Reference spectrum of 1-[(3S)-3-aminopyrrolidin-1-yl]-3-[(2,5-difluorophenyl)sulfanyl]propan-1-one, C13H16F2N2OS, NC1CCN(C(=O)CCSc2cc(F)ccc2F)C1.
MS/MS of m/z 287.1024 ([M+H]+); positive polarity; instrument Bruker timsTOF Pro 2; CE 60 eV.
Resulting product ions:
strong (>30%): 101.020 144.993 [C6H3F2S+]
medium (5-30%): 70.065 [C4H8N+] 85.040 [C3H5N2O+] 109.046 127.036 140.043 171.008 [C8H5F2S+]
weak (<5%): 87.092 [C4H11N2+] 95.061 120.037 139.036
Collision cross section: 161.7
